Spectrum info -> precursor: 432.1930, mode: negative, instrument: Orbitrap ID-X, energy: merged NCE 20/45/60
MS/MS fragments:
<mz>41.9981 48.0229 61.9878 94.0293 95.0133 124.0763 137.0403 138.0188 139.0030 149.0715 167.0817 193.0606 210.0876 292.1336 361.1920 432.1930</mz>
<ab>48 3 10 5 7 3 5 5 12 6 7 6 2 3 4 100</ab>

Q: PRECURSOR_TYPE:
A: [M-H]-
Q: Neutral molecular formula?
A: C25H27N3O4
Q: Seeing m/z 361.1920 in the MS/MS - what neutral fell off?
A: C2HNO2
Q: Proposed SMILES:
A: C1CC2(CCC1C(=O)NCc1ccc(-c3ccc4c(c3)CC(C)O4)cc1)NC(=O)NC2=O
